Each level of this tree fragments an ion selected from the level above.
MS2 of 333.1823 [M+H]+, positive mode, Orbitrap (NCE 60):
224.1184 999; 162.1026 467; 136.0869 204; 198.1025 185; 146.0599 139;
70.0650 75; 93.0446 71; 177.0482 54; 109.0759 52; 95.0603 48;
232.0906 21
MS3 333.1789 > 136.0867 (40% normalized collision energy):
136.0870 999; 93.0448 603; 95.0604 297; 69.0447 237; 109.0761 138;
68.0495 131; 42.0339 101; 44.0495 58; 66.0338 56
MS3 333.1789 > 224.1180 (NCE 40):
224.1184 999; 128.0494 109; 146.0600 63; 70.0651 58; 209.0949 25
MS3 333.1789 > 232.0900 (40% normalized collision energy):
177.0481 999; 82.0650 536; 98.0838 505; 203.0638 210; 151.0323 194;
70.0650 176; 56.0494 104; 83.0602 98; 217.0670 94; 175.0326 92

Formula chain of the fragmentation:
C19H21N6+ -(C12H11N3)-> C7H10N3+
C19H21N6+ -(C5H7N3)-> C14H14N3+
- Proposed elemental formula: C19H20N6
- Give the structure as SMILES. Cc1nccc(N2CCN(c3cc(-c4ccccc4)ncn3)CC2)n1
